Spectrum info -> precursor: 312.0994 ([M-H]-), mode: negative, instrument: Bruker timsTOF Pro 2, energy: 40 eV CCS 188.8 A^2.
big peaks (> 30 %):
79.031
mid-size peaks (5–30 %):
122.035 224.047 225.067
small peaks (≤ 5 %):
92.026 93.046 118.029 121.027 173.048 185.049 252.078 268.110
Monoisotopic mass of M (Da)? 313.1063. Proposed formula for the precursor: C16H14N3O4-. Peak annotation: 268.110 C15H14N3O2-, 225.067 C13H9N2O2-, 224.047 C12H6N3O2-, 122.035 C5H4N3O-, 79.031 C4H3N2-. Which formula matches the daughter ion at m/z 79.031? C4H3N2-. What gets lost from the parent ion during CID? CO2 (carbon dioxide) to 268.110. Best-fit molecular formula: C16H15N3O4. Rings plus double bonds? 11. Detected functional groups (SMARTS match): carboxylic acid; amide; methoxy; benzene ring. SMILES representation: COc1ccc(C2(NC(=O)c3cnc(C(=O)O)cn3)CC2)cc1. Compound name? 5-{[1-(4-methoxyphenyl)cyclopropyl]carbamoyl}pyrazine-2-carboxylic acid.
